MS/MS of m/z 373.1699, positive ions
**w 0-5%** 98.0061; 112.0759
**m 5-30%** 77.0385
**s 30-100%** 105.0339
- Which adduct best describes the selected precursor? [M+H]+
- Formula: C19H24N4O2S
- Write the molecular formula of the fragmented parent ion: C19H25N4O2S+
- What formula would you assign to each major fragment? 105.0339 C7H5O+; 77.0385 C6H5+
- Which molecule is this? N-{[4-({octahydropyrazino[2,1-c][1,4]oxazin-8-yl}methyl)-1,3-thiazol-2-yl]methyl}benzamide
- Any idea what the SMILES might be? O=C(NCc1nc(CN2CCN3CCOCC3C2)cs1)c1ccccc1
- Instrument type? Bruker timsTOF Pro 2
- CE: 60 eV
- Collision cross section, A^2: 178.1
